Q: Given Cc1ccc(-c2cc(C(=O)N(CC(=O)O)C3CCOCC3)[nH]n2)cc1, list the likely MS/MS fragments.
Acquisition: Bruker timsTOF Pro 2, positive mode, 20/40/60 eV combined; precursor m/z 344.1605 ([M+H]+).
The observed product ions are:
above 30% of base peak: [185.0712 [C11H9N2O+]]
5-30%: [103.0546,130.0654,203.0818,214.0977 [C12H12N3O+],260.1032 [C13H14N3O3+],272.1032 [C14H14N3O3+]]
below 5%: [128.0623,129.0697,157.0762 [C10H9N2+],242.0924 [C13H12N3O2+],344.1609 [C18H22N3O4+]]
CCS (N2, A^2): 276.6
